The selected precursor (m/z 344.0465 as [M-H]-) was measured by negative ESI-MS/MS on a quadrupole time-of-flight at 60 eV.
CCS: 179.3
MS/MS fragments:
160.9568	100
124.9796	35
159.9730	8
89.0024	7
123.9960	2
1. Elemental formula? C15H17Cl2NO4
2. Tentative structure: CC(Oc1ccc(Cl)cc1Cl)C(=O)NC1CCCC1C(=O)O
